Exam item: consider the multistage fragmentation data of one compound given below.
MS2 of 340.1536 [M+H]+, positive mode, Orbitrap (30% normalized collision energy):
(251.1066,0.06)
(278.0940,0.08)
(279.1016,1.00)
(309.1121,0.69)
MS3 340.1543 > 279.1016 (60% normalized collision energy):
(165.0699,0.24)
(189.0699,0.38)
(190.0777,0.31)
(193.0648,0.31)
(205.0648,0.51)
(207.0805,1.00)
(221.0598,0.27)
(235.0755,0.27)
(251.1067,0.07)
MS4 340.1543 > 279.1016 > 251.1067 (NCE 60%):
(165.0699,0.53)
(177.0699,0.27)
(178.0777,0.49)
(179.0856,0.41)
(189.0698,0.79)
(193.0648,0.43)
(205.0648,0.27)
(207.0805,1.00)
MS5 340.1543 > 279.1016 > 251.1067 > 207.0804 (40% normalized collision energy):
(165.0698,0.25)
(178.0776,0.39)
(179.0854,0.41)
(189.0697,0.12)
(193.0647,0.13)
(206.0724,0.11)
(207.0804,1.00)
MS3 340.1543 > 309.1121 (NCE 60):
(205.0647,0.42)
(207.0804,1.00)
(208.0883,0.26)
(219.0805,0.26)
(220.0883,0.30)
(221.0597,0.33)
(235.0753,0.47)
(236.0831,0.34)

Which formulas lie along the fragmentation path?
C20H22NO4+ -(C2H7NO)-> C18H15O3+ -(CO)-> C17H15O2+ -(C2H4O)-> C15H11O+
C20H22NO4+ -(CH5N)-> C19H17O4+
Q: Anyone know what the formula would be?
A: C20H21NO4
Q: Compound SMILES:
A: CN1CCc2cc3c(c4c2C1Cc1cc(OC)c(OC)cc1-4)OCO3
Q: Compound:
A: L-dicentrine
Q: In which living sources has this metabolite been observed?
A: Stephania pierrei, Stephania abyssinica, Ocotea leucoxylon, Lindera megaphylla and 23 more
